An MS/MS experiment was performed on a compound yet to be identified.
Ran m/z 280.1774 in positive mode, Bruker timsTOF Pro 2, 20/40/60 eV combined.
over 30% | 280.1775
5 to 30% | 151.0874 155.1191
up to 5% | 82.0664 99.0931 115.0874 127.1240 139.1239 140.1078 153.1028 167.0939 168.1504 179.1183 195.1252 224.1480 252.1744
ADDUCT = [M+H]+
FORMULA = C13H21N5O2
SMILES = CCC1C(=O)N(CC)CCN1C(=O)c1cnnn1CC
